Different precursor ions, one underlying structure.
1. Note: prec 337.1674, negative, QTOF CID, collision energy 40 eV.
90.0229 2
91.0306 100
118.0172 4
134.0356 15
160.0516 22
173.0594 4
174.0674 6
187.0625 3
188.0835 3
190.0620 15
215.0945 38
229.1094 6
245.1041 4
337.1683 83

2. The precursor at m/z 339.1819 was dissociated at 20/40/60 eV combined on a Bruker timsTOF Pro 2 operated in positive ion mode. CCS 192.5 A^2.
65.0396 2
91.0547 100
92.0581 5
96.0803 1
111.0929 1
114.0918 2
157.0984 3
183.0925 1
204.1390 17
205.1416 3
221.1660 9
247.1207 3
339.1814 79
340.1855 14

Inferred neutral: 338.1747 from 337.1674 as [M-H]-; 338.1746 from 339.1819 as [M+H]+
Formula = C19H22N4O2
Fragments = from the [M-H]- precursor, 215.0945 C11H11N4O-; 190.0620 C9H8N3O2-; 160.0516 C8H6N3O-; 134.0356 C6H4N3O-; 91.0306 C5H3N2-
Smiles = c1(C#N)c[nH]c(C(=O)NC2CN(Cc3ccccc3)CCC2CO)c1
